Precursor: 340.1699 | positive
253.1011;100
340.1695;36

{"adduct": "[M+H]+", "formula": "C16H25N3O3S", "fragments": "253.1011 C12H17N2O2S+", "neutral_losses": "C4H9NO (morpholine) to 253.1011", "groups": "sulfone, tertiary amine, pyridine, piperidine, morpholine", "smiles": "CS(=O)(=O)c1ccc(N2CCC(CN3CCOCC3)CC2)nc1", "instrument": "Bruker timsTOF Pro 2", "collision_energy": "20 eV", "ccs": "175.4"}
